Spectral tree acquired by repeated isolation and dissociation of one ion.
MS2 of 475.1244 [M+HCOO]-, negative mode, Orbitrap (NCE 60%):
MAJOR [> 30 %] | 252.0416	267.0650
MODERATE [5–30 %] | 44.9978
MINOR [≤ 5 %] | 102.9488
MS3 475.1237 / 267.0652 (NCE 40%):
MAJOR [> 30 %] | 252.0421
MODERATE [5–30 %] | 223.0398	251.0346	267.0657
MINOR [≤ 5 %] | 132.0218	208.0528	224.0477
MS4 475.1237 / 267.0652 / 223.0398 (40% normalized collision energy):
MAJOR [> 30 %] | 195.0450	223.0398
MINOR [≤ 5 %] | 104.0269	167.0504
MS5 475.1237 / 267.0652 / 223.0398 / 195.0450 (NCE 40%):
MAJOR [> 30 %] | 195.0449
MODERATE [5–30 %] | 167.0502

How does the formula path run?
C23H23O11-, minus C7H12O7 gives C16H11O4-, minus C2H4O gives C14H7O3-, minus CO gives C13H7O2-
Top-ranked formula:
C22H22O9
Origin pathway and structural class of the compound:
Shikimates and Phenylpropanoids > Isoflavonoids > Isoflavones
SMILES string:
COc1ccc(-c2coc3cc(OC4OC(CO)C(O)C(O)C4O)ccc3c2=O)cc1
Chemical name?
Ononin
